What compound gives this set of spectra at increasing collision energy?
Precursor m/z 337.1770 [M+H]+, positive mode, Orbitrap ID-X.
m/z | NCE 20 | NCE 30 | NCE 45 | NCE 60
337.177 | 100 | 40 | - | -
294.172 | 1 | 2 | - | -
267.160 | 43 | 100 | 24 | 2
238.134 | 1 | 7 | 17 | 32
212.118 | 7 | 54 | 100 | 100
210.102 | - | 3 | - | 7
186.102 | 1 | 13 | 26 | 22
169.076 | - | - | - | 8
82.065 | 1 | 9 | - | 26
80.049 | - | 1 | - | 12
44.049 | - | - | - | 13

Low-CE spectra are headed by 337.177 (C18H21N6O+); high-CE spectra are headed by 212.118 (C13H14N3+).
fragments: 267.160 C16H19N4+, 238.134 C15H16N3+, 212.118 C13H14N3+, 186.102 C11H12N3+, 82.065 C5H8N+, 80.049 C5H6N+, 44.049 C2H6N+
formula: C18H20N6O
smiles: Cc1ccccc1-c1ccc(N2CCN(Cc3nnco3)CC2)nn1
